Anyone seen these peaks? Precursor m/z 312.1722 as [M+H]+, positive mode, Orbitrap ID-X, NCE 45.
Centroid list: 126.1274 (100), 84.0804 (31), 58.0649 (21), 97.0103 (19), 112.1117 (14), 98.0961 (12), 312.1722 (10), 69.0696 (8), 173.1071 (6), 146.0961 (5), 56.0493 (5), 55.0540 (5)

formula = C17H26ClNO2
smiles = C(COCCN1CCC(C)CC1)Oc1ccc(Cl)cc1C
